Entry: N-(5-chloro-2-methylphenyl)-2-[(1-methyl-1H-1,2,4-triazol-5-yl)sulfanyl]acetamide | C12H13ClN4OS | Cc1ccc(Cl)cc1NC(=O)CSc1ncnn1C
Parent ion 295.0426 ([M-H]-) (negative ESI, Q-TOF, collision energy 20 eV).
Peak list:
# S (30-100%)
114.0138 221.0591 295.0418
# M (5-30%)
196.9833 222.0443
